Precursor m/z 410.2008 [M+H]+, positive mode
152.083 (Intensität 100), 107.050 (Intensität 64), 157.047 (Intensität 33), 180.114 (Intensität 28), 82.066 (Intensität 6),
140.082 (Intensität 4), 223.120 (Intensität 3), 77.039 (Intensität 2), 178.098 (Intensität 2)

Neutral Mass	409.1925
Candidate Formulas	C20H29FN3O3P (+1.1 ppm), C19H25F2N5O3 (+2.4 ppm), C18H35NO5S2 (-5.2 ppm); 90 CHNOPSFCl formulas within 10 ppm
Formula	C19H25F2N5O3
Precursor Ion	C19H26F2N5O3+
Fragments	157.047 C8H7F2O+, 140.082 C6H10N3O+, 107.050 C7H7O+
Smiles	c1cc(CN(C)C(=O)NCCCn2nc3n(c2=O)CCCC3)ccc1OC(F)F
Instrument	Bruker timsTOF Pro 2
Collision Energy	60 eV
Ccs	196.9
